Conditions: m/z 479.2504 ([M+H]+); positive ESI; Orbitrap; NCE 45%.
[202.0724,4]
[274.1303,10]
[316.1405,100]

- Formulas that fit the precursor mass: C16H40ClN6O6P (-0.9 ppm), C22H32F2N8S (-1.6 ppm), C24H30N8O3 (-2.0 ppm), C23H43Cl2F3S (+3.5 ppm); 100 CHNOPSFCl formulas within 5 ppm
- Provide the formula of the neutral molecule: C24H30N8O3
- Translate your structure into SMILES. O=C(CCc1nnc2ccc(N3CCC4(CC3)OCCO4)nn12)N1CCN(c2ccccn2)CC1
